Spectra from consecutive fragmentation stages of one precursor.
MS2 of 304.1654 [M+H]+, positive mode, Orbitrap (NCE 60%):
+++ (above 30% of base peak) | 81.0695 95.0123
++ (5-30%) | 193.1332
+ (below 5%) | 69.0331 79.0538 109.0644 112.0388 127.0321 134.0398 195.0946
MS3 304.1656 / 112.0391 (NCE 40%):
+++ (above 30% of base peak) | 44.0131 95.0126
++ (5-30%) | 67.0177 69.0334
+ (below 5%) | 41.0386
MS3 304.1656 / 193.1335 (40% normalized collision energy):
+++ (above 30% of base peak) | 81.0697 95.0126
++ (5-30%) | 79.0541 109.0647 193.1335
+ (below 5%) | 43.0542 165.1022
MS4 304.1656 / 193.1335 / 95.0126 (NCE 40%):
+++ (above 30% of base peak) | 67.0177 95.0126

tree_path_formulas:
C16H22N3O3+, minus C11H16N2O gives C5H6NO2+
C16H22N3O3+, minus C5H5NO2 gives C11H17N2O+
formula: C16H21N3O3
smiles: CC(C)c1noc(C2(NC(=O)c3ccoc3)CCCCC2)n1
name: N-{1-[3-(PROPAN-2-YL)-1,2,4-OXADIAZOL-5-YL]CYCLOHEXYL}FURAN-3-CARBOXAMIDE
